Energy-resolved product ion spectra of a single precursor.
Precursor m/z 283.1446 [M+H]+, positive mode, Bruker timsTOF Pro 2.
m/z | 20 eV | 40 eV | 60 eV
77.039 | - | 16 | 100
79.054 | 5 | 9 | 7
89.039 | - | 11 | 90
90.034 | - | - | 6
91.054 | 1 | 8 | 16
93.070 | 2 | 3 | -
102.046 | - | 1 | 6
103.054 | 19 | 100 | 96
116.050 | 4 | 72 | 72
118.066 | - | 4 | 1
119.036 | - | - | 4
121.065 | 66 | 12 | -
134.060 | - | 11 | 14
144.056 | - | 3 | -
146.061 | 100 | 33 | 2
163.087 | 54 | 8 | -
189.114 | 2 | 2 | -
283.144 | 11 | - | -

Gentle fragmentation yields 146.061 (C9H8NO+) as the main ion, while stronger fragmentation makes 77.039 (C6H5+) the main ion.
Fragments	163.087 C9H11N2O+, 146.061 C9H8NO+, 134.060 C8H8NO+, 121.065 C8H9O+, 116.050 C8H6N+, 103.054 C8H7+, 91.054 C7H7+, 89.039 C7H5+
Formula	C17H18N2O2
Smiles	COc1cc(C#N)ccc1CNC(CO)c1ccccc1
